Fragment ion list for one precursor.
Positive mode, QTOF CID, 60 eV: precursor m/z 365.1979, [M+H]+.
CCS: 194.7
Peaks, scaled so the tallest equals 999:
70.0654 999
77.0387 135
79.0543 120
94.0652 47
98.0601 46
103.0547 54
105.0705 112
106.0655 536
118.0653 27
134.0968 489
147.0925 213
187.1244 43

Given [M+H]+, one obtains M = 365.1979 - 1.0073 = 364.1906 Da.
Accurate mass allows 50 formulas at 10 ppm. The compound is C21H24N4O2 (+1.9 ppm, 12 rings plus double bonds).
With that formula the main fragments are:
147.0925 C9H11N2+, loss of C12H14N2O2
134.0968 C9H12N+, loss of C12H13N3O2
105.0705 C8H9+, loss of C13H16N4O2
103.0547 C8H7+, loss of C13H18N4O2
98.0601 C5H8NO+, loss of C16H17N3O
94.0652 C6H8N+, loss of C15H17N3O2
79.0543 C6H7+, loss of C15H18N4O2
77.0387 C6H5+, loss of C15H20N4O2; phenyl
70.0654 C4H8N+, loss of C17H17N3O2
Verdict: C(C)c1ccc(-c2noc(CNC(C)(C)C(=O)Nc3ccccc3)n2)cc1 (formula C21H24N4O2).
